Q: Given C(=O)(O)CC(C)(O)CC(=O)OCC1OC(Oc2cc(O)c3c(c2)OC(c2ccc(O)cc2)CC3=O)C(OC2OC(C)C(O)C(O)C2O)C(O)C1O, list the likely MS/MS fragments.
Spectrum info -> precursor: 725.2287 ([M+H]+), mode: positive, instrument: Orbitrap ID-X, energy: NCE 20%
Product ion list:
85.0280 = 22 C4H5O2+ | 103.0385 = 9 C4H7O3+ | 111.0437 = 14 C6H7O2+ | 127.0385 = 32 C6H7O3+ | 129.0541 = 19 C6H9O3+ | 145.0491 = 29 C6H9O4+ | 147.0647 = 12 C6H11O4+ | 163.0597 = 18 C6H11O5+ | 237.0757 = 10 | 253.0701 = 7 C12H13O6+ | 255.0860 = 9 C12H15O6+ | 271.0811 = 11 C12H15O7+ | 273.0756 = 100 C15H13O5+ | 289.0920 = 9 C12H17O8+ | 315.0869 = 22 C17H15O6+ | 339.0856 = 8 C19H15O6+
